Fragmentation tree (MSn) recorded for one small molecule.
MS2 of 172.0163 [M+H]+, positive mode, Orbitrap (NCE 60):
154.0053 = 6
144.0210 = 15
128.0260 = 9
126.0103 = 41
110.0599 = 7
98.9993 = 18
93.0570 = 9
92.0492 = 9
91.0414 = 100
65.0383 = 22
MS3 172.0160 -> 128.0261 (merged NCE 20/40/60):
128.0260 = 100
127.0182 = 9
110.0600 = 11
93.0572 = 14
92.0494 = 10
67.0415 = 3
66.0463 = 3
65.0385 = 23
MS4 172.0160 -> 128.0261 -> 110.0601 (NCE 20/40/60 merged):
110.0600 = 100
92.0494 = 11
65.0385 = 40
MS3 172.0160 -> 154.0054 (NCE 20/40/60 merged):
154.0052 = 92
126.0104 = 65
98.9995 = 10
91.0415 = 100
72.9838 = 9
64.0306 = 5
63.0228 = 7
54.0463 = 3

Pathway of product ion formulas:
C7H7ClNO2+ -(CO2)-> C6H7ClN+
C7H7ClNO2+ -(H2O)-> C7H5ClNO+
{"formula": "C7H6ClNO2", "smiles": "Cc1c(Cl)cncc1C(=O)O", "name": "5-Chloro-4-methylnicotinic acid"}
